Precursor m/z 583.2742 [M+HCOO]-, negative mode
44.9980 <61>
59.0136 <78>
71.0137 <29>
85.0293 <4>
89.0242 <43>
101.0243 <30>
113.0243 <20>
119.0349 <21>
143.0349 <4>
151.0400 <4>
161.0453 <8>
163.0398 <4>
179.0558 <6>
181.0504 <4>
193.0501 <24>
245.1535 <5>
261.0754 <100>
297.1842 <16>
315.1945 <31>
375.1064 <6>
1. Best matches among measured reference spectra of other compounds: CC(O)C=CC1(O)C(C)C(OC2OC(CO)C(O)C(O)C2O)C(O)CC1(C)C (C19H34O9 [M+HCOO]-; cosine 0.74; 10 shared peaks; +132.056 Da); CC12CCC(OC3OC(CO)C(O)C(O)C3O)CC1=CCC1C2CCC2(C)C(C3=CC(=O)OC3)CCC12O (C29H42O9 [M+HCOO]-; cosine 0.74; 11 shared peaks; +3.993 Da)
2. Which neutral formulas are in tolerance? C29H44Cl2F4 (+0.7 ppm), C23H44FN4O5PS (+1.1 ppm), C30H44F2O2S2 (+1.7 ppm), C27H43ClF4N2S (-2.2 ppm), C28H42O10 (-3.3 ppm); 146 CHNOPSFCl formulas within 5 ppm
3. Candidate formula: C28H42O10
4. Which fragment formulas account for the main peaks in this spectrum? 89.0242 C3H5O3-, 59.0136 C2H3O2-, 44.9980 CHO2-
5. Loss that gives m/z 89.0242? C26H38O9
6. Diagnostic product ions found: 113.0243 = hexuronic-acid or hexose ring fragment, 59.0136 = acetate or sugar cross-ring ion
7. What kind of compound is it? Prenol lipids / Terpene glycosides
8. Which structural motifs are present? ester; ketone; alcohol; glycoside
9. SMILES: CC(=O)OC12CC(C)C(O)C1C=C(COC1OC(CO)C(O)C(O)C1O)CCC1C(C=C(C)C2=O)C1(C)C
10. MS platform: Orbitrap ID-X
11. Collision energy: NCE 30
